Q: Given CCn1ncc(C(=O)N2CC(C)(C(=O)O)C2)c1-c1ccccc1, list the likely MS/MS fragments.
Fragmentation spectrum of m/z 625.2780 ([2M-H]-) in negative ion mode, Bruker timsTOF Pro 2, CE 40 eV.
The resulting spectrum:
312.1357 [100];
268.1455 [66];
171.0923 [18];
143.0631 [7]
